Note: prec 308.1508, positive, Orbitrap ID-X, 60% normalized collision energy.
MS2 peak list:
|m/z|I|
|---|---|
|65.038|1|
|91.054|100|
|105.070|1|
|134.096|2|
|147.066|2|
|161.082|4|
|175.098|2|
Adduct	[M+H]+
Neutral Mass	307.1433
Precursor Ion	C17H18N5O+
Formula	C17H17N5O
Groups	lactam; benzene ring; piperazine; pyrazole
Smiles	O=C1CN(c2nccn3nccc23)CCN1Cc1ccccc1
